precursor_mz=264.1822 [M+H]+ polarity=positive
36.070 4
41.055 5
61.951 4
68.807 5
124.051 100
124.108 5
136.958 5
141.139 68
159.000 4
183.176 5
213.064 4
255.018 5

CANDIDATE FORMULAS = C13H21N5O (+1.2 ppm), C11H26N3O2P (-5.1 ppm), C12H26ClN3O (-5.8 ppm), C12H25NO5 (+6.3 ppm); 6 CHNOPSFCl formulas within 10 ppm
FORMULA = C13H21N5O
NAME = 4-(cyclopropylmethyl)-N-(1-methyl-1H-pyrazol-3-yl)piperazine-1-carboxamide
SMILES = Cn1ccc(NC(=O)N2CCN(CC3CC3)CC2)n1
INSTRUMENT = Bruker timsTOF Pro 2
COLLISION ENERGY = 20 eV
CCS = 238.9
